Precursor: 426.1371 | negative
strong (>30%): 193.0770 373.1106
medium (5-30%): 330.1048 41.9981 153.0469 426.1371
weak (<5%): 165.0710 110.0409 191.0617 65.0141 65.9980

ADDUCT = [M-H]-
FORMULA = C24H18FN5O2
FRAGMENTS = 373.1106 C21H14FN4O2-, 330.1048 C20H13FN3O-, 193.0770 C13H9N2-, 153.0469 C7H6FN2O-, 41.9981 CNO-
RDBE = 18
GROUPS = amide; nitrile; benzene ring; pyrazole; aryl fluoride
SMILES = N#CCCn1cc(C(=O)Nc2ccc(F)c(C(N)=O)c2)c(-c2cccc3ccccc23)n1
INSTRUMENT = Orbitrap ID-X
COLLISION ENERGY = NCE 20/30/60 merged
